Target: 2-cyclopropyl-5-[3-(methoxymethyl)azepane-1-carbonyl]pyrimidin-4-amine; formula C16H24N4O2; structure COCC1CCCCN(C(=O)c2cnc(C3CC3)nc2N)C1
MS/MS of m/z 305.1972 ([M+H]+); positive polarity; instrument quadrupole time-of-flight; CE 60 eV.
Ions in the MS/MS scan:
DOMINANT, >30%: 95.0244, 134.0714 [C7H8N3+]
INTERMEDIATE, 5-30%: 68.0133 [C3H2NO+], 162.0668 [C8H8N3O+], 107.0607, 97.0402, 112.1122 [C7H14N+], 83.0610, 133.0639, 164.0827 [C8H10N3O+], 80.0498 [C5H6N+], 117.0455 [C7H5N2+], 135.0790
MINOR, <5%: 110.0970 [C7H12N+], 106.0405 [C5H4N3+], 119.0613 [C7H7N2+]
Ion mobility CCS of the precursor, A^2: 172.7
